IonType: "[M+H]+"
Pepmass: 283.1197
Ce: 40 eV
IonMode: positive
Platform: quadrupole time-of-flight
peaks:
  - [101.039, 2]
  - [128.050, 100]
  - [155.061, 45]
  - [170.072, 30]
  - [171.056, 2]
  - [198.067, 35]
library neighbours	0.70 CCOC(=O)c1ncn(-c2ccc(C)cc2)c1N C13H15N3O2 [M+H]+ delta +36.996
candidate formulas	C15H14N4O2 (+2.7 ppm), C11H19FO7 (+3.3 ppm), C12H18ClF3N2 (+4.8 ppm), C12H18N4O2S (-9.3 ppm); 26 CHNOPSFCl formulas within 10 ppm
formula	C15H14N4O2
fragments	198.067 C11H8N3O+, 170.072 C10H8N3+, 128.050 C9H6N+
smiles	CC(=O)NC(C)c1nc(-c2ccc3ccccc3n2)no1
